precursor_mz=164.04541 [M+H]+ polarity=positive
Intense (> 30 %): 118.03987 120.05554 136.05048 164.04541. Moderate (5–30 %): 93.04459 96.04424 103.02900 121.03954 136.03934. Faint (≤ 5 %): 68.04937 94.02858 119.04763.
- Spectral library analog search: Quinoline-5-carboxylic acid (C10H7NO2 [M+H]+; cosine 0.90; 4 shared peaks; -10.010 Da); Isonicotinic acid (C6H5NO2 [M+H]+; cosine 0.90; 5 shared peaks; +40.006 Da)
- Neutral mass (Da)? 163.0382
- Formulas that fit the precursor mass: C7H5N3O2 (-0.3 ppm)
- Predicted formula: C7H5N3O2
- Major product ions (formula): 136.05048 C6H6N3O+, 120.05554 C6H6N3+, 118.03987 C6H4N3+
- Elucidated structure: O=C(O)c1cnc2nc[nH]c2c1
- State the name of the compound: 3H-IMIDAZO[4,5-B]PYRIDINE-6-CARBOXYLIC ACID
- Instrument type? Orbitrap ID-X
- Which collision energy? NCE 45%
